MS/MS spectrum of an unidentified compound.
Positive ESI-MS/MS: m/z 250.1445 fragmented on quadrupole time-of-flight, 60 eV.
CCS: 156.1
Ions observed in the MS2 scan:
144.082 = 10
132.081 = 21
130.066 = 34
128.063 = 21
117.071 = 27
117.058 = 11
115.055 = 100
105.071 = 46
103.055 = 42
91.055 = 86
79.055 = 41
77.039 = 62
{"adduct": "[M+H]+", "formula": "C14H19NO3", "smiles": "CC1COC(c2ccccc2)C(C)N1CC(=O)O", "name": "2-(3,5-dimethyl-2-phenylmorpholin-4-yl)acetic acid"}
